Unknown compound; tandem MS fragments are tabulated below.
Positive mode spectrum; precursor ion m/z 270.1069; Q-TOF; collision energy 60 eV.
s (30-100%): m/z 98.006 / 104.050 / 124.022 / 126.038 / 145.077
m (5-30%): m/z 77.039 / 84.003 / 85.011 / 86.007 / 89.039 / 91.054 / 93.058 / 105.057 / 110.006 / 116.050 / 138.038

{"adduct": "[M+H]+", "formula": "C15H15N3S", "smiles": "N#CCc1ccc(NCc2cnc(C3CC3)s2)cc1", "name": "2-(4-{[(2-cyclopropyl-1,3-thiazol-5-yl)methyl]amino}phenyl)acetonitrile"}
